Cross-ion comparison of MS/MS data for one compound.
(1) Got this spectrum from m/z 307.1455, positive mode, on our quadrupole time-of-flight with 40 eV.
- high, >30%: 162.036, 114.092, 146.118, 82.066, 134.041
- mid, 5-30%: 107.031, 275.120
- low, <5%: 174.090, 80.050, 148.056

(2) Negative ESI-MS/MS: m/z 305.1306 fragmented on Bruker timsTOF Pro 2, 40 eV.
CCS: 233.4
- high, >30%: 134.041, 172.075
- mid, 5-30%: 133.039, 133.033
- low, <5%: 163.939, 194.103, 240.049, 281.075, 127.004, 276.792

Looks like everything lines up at 306.1382 from 307.1455 as [M+H]+, 306.1379 from 305.1306 as [M-H]- neutral.
Based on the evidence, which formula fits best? C16H19FN2O3. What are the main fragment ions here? from the [M-H]- precursor, 134.041 C8H5FN-, 133.033 C8H4FN-. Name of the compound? 4-fluoro-2-[(2S,4R)-4-methoxy-2-(methoxymethyl)pyrrolidine-1-carbonyl]-1H-indole. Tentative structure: COCC1CC(OC)CN1C(=O)c1cc2c(F)cccc2[nH]1.
